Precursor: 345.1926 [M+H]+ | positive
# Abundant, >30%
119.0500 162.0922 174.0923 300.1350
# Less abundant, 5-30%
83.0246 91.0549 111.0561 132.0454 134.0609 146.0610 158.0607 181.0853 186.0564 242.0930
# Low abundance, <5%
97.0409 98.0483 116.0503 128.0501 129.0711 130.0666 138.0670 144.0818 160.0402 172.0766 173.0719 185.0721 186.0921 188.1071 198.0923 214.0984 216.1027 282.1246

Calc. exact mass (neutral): 344.1848. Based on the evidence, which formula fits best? C18H24N4O3. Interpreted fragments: 300.1350 C16H18N3O3+; 174.0923 C11H12NO+; 162.0922 C10H12NO+; 119.0500 C8H7O+; 91.0549 C7H7+. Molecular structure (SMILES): Cc1noc(C2CN(Cc3ccccc3C(=O)N(C)C)CC(C)O2)n1. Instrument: Bruker timsTOF Pro 2. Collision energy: 40 eV. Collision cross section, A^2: 186.5.
